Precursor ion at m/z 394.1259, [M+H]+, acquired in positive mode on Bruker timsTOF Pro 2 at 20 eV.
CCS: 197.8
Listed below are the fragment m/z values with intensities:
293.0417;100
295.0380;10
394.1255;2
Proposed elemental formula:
C18H23N3O3S2
Tentative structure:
C=CCn1c(SCC(=O)NCC2CCCO2)nc2sc(C)c(C)c2c1=O
